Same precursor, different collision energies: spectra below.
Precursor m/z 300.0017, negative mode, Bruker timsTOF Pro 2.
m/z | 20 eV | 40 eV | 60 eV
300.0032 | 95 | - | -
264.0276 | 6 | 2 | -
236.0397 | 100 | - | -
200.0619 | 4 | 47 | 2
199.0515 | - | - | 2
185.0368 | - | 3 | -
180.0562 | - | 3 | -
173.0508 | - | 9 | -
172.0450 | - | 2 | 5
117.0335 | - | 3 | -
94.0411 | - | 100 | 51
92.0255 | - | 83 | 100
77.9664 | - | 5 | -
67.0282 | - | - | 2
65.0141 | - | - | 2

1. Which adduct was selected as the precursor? [M-H]-
2. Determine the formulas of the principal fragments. 94.0411 C4H4N3-, 92.0255 C4H2N3-
3. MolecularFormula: C11H9ClFN3O2S
4. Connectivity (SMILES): Cc1cc(S(=O)(=O)Nc2ncccn2)c(Cl)cc1F
5. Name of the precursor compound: 2-chloro-4-fluoro-5-methyl-N-(pyrimidin-2-yl)benzene-1-sulfonamide
